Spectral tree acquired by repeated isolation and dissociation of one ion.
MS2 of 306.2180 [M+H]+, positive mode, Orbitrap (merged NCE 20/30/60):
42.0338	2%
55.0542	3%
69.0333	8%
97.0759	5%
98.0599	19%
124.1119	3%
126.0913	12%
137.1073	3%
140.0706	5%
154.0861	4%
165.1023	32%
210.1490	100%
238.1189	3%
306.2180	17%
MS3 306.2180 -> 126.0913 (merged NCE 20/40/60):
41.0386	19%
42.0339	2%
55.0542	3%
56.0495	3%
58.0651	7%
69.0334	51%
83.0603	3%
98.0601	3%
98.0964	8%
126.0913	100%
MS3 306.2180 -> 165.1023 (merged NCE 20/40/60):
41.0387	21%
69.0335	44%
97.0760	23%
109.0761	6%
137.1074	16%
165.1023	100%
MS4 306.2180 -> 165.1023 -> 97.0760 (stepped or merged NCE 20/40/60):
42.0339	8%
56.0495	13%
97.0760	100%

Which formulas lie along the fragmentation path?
C17H28N3O2+ -(C10H16N2O)-> C7H12NO+
C17H28N3O2+ -(C8H15NO)-> C9H13N2O+ -(C4H4O)-> C5H9N2+
What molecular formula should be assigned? C17H27N3O2
Proposed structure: Cc1cc(C)n(CCCC(=O)N2CCC3(CCCO3)CC2)n1
